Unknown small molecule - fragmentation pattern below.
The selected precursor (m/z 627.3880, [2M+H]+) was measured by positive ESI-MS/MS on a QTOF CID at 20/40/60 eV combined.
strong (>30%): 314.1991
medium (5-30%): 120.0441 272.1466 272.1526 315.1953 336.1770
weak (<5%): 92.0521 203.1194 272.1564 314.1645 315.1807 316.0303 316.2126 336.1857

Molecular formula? C17H23N5O. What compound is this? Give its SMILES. Cc1ncccc1C(=O)N1CCCC(c2nncn2C(C)C)C1. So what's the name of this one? 2-methyl-3-{3-[4-(propan-2-yl)-4H-1,2,4-triazol-3-yl]piperidine-1-carbonyl}pyridine.
